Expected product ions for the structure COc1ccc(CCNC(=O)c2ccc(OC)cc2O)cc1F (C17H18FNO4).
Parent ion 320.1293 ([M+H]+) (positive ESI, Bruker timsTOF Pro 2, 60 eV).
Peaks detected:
s, > 30 % at m/z 77.039 [C6H5+]	95.050	103.055	108.022	109.046 [C7H6F+]	138.048 [C8H7FO+]	151.040.
m, 5–30 % at m/z 65.039 [C5H5+]	80.026 [C5H4O+]	89.039	90.047	91.055 [C7H7+]	101.039	112.033 [C6H5FO+]	118.042	121.045 [C8H6F+]	122.053 [C8H7F+]	123.045	137.041 [C8H6FO+]	153.072 [C9H10FO+].
Collision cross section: 173.7
